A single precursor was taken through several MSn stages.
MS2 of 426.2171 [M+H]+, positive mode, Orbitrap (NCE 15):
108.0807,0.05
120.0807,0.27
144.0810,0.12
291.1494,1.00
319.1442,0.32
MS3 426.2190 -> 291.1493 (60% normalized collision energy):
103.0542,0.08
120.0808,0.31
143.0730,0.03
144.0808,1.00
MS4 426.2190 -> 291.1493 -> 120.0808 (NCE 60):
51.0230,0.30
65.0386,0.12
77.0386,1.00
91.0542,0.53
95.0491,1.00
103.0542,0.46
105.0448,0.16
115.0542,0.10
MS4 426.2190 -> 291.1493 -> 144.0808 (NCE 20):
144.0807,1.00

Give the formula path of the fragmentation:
C27H28N3O2+ -(C8H9NO)-> C19H19N2O+ -(C11H9NO)-> C8H10N+
C27H28N3O2+ -(C8H9NO)-> C19H19N2O+ -(C9H9NO)-> C10H10N+
formula: C27H27N3O2
class: Carboxylic acids and derivatives / Amino acids, peptides, and analogues
name: pf74
smiles: Cc1[nH]c2ccccc2c1CC(=O)NC(Cc1ccccc1)C(=O)N(C)c1ccccc1
